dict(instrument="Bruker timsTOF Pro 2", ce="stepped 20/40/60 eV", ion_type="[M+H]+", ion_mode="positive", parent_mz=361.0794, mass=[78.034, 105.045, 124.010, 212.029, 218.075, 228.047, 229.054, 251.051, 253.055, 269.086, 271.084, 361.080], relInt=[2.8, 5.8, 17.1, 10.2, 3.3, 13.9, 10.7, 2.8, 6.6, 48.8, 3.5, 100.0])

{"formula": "C16H16N4O2S2", "smiles": "n1c(-c2ccccn2)nc(NCC2CCCS2(=O)=O)c2ccsc12", "name": "2-({[2-(pyridin-2-yl)thieno[2,3-d]pyrimidin-4-yl]amino}methyl)-1lambda6-thiolane-1,1-dione"}
